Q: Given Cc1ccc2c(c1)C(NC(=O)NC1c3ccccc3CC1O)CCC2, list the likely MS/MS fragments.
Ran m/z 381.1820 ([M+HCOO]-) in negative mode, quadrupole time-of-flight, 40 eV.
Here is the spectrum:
105.072;3 130.066;100 148.077;29 158.098;3 317.166;34
CCS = 197.3
